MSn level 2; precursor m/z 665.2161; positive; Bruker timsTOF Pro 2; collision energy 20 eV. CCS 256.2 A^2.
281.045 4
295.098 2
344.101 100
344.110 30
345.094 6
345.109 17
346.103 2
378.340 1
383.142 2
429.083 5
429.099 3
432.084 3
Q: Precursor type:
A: [2M+Na]+
Q: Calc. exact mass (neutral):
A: 321.1147
Q: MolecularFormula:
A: C15H19N3O3S
